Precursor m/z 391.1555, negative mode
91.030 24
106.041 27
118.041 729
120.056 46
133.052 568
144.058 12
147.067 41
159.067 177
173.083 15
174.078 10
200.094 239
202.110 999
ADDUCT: [M+HCOO]-
FORMULA: C16H22N6OS
GROUPS: urea, thioether, pyrrolidine, imidazole
SMILES: c12ccc(NC3CCN(C(=O)NC4CSC(C)C4)C3)nn1ccn2
INSTRUMENT: Bruker timsTOF Pro 2
COLLISION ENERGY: 60 eV
CCS: 197.1
